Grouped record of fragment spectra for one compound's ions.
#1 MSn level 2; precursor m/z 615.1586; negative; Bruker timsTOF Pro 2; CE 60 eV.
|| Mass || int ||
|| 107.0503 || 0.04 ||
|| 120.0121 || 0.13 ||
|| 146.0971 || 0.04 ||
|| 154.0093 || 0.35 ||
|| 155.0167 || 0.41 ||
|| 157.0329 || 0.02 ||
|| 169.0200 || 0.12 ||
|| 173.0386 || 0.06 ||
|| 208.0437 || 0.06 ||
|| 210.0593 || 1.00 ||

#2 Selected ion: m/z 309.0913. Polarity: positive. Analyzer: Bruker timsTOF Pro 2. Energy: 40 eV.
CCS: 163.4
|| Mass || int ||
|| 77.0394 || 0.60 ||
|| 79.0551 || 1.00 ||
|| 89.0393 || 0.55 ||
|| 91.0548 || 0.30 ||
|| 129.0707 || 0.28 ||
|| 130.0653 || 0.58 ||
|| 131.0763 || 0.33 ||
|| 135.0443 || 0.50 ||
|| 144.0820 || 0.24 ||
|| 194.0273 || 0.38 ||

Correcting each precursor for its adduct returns 308.0829 from 615.1586 as [2M-H]-, 308.0840 from 309.0913 as [M+H]+.
Q: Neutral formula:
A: C14H16N2O4S
Q: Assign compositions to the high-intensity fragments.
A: from the [M+H]+ precursor, 194.0273 C9H8NO2S+, 135.0443 C8H7O2+, 89.0393 C7H5+, 79.0551 C6H7+, 77.0394 C6H5+
Q: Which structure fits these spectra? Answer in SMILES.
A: c1ccc(S(=O)(=O)N(CC=C)CCC#N)cc1CC(=O)O
Q: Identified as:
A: 2-{3-[(2-cyanoethyl)(prop-2-en-1-yl)sulfamoyl]phenyl}acetic acid
